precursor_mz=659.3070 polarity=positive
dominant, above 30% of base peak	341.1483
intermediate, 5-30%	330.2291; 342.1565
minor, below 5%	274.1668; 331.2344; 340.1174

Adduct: [2M+Na]+
Formula: C17H22N2O4
Instrument: Bruker timsTOF Pro 2
Collision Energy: 40 eV
Ccs: 234.4
